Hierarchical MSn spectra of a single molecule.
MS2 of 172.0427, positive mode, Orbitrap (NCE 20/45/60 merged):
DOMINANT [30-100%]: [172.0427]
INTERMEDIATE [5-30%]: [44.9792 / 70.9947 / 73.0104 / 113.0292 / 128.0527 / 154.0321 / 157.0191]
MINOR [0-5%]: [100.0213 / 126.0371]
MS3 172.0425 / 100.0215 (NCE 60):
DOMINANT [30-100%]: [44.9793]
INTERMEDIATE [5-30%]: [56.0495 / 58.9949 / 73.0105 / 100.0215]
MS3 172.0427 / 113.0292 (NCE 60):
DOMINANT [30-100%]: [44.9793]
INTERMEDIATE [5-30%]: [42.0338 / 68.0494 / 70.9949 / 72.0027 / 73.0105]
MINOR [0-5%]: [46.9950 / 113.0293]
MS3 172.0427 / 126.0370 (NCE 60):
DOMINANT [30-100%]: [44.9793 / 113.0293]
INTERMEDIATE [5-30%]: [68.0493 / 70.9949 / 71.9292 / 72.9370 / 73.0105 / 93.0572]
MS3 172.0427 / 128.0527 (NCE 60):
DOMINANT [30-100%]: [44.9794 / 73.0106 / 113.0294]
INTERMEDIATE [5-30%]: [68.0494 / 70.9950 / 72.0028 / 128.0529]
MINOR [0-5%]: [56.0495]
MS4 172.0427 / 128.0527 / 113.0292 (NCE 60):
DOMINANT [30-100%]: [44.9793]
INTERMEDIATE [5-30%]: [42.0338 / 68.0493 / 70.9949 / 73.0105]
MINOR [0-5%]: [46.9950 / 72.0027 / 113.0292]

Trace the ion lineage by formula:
C7H10NO2S+, minus C3H4O2 gives C4H6NS+
C7H10NO2S+, minus C2H3O2 gives C5H7NS+
C7H10NO2S+, minus CH2O2 gives C6H8NS+
C7H10NO2S+, minus CO2 gives C6H10NS+, minus CH3 gives C5H7NS+
What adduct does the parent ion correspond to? [M+H]+
Top-ranked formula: C7H9NO2S
Which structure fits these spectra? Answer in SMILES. CCc1nc(C)c(C(=O)O)s1
